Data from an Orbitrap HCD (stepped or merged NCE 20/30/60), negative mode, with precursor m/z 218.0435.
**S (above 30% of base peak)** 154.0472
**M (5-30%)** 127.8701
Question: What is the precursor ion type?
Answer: [M-H]-
Question: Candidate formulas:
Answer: C9H8F3NO2 (+0.3 ppm), C7H13N3OS2 (+3.5 ppm), C12H10FNS (-4.7 ppm), C6H9F4NO3 (-4.9 ppm); 5 CHNOPSFCl formulas within 5 ppm
Question: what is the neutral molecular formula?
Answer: C9H8F3NO2
Question: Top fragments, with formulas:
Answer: 154.0472 C8H6F2N-
Question: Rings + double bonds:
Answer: 5
Question: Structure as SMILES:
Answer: C(=O)(O)C(N)c1ccc(C(F)(F)F)cc1
